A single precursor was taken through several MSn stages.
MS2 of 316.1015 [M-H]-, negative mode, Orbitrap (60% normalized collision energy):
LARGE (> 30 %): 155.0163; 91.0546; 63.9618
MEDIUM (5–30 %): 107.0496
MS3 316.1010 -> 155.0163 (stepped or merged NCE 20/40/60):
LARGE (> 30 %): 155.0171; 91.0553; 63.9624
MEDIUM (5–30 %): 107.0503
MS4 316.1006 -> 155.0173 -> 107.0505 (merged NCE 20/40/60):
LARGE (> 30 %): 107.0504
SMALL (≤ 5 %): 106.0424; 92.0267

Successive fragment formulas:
C17H18NO3S- -(C10H11NO)-> C7H7O2S- -(OS)-> C7H7O-
Q: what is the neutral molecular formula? C17H19NO3S
Canonical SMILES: Cc1ccc(S(=O)(=O)CCCC(=O)Nc2ccccc2)cc1
Substance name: N-phenyl-4-tosylbutanamide
